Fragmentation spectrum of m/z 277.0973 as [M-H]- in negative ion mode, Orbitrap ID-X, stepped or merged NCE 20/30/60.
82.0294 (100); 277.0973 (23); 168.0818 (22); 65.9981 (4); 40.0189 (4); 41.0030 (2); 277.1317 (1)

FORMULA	C17H14N2O2
CLASS	Benzenoids > Benzene and substituted derivatives > Biphenyls and derivatives
GROUPS	amide; nitrile; benzene ring
NAME	hDHODH-IN-1
SMILES	CC(O)=C(C#N)C(=O)Nc1ccc(-c2ccccc2)cc1
